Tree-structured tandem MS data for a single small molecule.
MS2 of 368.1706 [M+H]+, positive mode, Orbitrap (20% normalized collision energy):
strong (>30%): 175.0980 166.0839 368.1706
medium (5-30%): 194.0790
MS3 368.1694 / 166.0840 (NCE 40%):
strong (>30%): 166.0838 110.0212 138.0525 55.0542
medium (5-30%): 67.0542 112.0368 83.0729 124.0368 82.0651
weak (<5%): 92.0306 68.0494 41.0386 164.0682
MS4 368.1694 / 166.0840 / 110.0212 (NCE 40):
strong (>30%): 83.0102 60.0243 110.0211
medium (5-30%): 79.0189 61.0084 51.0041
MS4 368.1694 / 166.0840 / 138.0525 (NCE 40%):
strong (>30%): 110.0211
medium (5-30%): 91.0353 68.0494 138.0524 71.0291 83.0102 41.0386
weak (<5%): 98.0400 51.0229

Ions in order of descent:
C17H21F3N5O+, minus C10H10N4O gives C7H11F3N+, minus C4H8 gives C3H3F3N+
C17H21F3N5O+, minus C10H10N4O gives C7H11F3N+, minus C2H4 gives C5H7F3N+
Formula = C17H20F3N5O
Smiles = Cn1cnc(-c2cccc(NC(=O)C3CCCN(CC(F)(F)F)C3)c2)n1
